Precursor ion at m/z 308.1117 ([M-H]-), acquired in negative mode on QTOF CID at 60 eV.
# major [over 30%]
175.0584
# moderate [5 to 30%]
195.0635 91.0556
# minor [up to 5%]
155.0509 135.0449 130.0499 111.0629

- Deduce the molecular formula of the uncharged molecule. C13H18F3NO4
- Which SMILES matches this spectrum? O=C(O)C1COCCN1C(=O)C1CCCC(C(F)(F)F)C1
- Name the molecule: 4-[3-(trifluoromethyl)cyclohexanecarbonyl]morpholine-3-carboxylic acid
